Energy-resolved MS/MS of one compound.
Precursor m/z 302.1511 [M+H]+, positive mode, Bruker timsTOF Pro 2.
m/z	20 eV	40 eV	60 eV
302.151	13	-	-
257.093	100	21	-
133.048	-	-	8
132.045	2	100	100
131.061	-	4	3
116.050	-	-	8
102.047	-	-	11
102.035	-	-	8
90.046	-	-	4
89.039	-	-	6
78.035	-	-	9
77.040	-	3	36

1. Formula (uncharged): C16H19N3O3
2. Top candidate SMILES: COC(=O)C1CC1c1nc(-c2ccc(CN(C)C)cc2)no1
